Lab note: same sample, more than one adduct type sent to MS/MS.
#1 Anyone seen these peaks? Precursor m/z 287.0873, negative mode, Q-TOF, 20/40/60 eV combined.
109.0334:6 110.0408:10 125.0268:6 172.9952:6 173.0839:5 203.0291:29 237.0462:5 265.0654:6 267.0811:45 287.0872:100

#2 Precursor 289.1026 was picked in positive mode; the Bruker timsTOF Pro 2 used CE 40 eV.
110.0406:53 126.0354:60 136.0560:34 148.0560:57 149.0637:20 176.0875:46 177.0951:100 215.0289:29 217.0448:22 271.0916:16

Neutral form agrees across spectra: 288.0946 from 287.0873 as [M-H]-, 288.0953 from 289.1026 as [M+H]+.
1. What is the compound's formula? C12H17FN2O3S
2. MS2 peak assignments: from the [M+H]+ precursor, 215.0289 C8H8FN2O2S+, 176.0875 C11H11FN+, 148.0560 C9H7FN+, 136.0560 C8H7FN+, 110.0406 C6H5FN+
3. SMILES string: CNS(=O)(=O)c1ccc(NC2CCCC2O)c(F)c1
